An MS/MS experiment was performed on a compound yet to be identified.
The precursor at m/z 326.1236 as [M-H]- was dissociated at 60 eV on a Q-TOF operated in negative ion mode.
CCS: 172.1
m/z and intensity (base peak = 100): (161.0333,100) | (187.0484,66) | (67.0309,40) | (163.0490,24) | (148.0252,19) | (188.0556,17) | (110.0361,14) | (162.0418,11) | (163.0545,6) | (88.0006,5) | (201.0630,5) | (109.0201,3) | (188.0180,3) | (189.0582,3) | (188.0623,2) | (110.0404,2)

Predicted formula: C14H16F3N5O
Canonical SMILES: C(=O)(c1cc[nH]n1)N1CCCC(c2nc(C(F)(F)F)cn2C)C1
